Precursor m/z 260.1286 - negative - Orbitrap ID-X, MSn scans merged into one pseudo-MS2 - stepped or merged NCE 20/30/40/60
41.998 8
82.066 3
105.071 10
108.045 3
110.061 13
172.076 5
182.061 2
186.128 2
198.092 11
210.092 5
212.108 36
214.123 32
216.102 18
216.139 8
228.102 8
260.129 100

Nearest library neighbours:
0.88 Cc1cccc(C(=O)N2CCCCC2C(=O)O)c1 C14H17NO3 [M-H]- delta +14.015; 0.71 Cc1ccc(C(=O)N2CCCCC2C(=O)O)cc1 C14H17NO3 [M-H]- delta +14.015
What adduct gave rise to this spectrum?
[M-H]-
Anyone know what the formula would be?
C15H19NO3
Known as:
1-(3,5-DIMETHYLBENZOYL)PIPERIDINE-2-CARBOXYLIC ACID
Proposed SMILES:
c1(C(=O)N2CCCCC2C(=O)O)cc(C)cc(C)c1
